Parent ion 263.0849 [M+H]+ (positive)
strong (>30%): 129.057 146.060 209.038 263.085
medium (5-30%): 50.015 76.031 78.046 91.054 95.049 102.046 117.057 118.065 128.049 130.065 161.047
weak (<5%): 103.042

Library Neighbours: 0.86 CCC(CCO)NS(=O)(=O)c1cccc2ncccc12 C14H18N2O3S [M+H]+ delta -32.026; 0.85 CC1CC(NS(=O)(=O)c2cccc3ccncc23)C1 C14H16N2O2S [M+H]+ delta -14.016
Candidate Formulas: C13H14N2O2S (+0.1 ppm), C7H13F3N2O5 (-0.1 ppm), C11H8F2N6 (-0.9 ppm), C8H17F2O5P (-2.1 ppm); 16 CHNOPSFCl formulas within 5 ppm
Formula: C13H14N2O2S
Fragments: 209.038 C9H9N2O2S+, 130.065 C9H8N+, 129.057 C9H7N+
Smiles: O=S(=O)(NCC1CC1)c1ccc2ncccc2c1
Instrument: Orbitrap ID-X, MSn scans merged into one pseudo-MS2
Collision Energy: merged NCE 20/40/45/60
